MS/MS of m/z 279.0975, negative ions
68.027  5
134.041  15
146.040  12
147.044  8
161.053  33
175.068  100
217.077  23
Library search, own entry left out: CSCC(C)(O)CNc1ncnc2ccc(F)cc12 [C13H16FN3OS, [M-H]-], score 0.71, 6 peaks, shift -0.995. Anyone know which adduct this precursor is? [M-H]-. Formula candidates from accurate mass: C14H17FN2OS (+0.8 ppm), C9H17F5N2S (+5.4 ppm), C13H22ClFOS (-5.8 ppm), C7H14F2N8S (+6.3 ppm); 27 CHNOPSFCl formulas within 10 ppm. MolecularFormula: C14H17FN2OS. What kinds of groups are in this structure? alcohol, thioether, benzene ring, pyridine, aryl fluoride. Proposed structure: CSCC(C)(O)CNc1ccc2ccc(F)cc2n1. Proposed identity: 1-[(7-fluoroquinolin-2-yl)amino]-2-methyl-3-(methylsulfanyl)propan-2-ol. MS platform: Bruker timsTOF Pro 2. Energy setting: 40 eV. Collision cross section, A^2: 163.7.
